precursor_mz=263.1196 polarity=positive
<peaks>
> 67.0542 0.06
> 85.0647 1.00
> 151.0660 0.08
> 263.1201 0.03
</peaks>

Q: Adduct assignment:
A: [M+H]+
Q: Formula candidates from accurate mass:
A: C14H15FN2O2 (+2.2 ppm), C13H20ClFO2 (-4.8 ppm), C7H12F2N8O (+8.1 ppm); 17 CHNOPSFCl formulas within 10 ppm
Q: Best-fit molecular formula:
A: C14H15FN2O2
Q: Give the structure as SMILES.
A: Cc1ccc(-c2noc(C3CCCCO3)n2)cc1F
Q: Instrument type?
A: Bruker timsTOF Pro 2
Q: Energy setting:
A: 20 eV
Q: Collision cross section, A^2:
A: 159.7
